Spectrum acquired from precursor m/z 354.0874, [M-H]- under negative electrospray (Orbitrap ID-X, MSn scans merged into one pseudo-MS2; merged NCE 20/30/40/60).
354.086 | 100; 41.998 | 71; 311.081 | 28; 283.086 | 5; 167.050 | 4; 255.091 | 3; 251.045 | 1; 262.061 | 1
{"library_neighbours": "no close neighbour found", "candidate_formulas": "C17H17F3NO2P (-0.6 ppm), C10H21ClF3N3O3S (+0.7 ppm), C10H19Cl2F4N5 (-1.9 ppm), C21H13N3O3 (-2.9 ppm); 47 CHNOPSFCl formulas within 5 ppm", "formula": "C21H13N3O3", "fragments": "311.081 C20H11N2O2-, 283.086 C19H11N2O-, 41.998 CNO-", "neutral_losses": "CHNO (isocyanic acid) to 311.081", "groups": "lactam; phenol; benzene ring; pyrimidine", "smiles": "c1ccc2c(c1)-c1nc3ccccc3c(=O)n1-c1c(O)cccc1C(=O)N2", "reported_from": "Malbranchea circinata"}
